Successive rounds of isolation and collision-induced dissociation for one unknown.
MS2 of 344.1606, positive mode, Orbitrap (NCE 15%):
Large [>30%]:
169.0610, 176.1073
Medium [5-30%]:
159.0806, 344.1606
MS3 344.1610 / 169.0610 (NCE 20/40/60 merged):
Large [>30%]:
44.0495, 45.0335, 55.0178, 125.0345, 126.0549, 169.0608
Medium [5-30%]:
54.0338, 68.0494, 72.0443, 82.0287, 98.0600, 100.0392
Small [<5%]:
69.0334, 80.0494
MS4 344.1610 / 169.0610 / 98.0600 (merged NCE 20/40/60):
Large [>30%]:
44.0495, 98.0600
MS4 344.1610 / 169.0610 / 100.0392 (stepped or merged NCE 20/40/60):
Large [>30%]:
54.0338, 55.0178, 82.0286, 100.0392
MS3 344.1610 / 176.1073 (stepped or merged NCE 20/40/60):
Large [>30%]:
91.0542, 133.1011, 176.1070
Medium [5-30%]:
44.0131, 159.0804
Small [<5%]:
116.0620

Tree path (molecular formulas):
C18H22N3O4+, minus C11H13NO gives C7H9N2O3+
C18H22N3O4+, minus C7H8N2O3 gives C11H14NO+
By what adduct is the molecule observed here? [M+H]+
Top-ranked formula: C18H21N3O4
Structural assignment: O=C(NCc1cn(CCO)c(=O)[nH]c1=O)c1ccc2c(c1)CCCC2
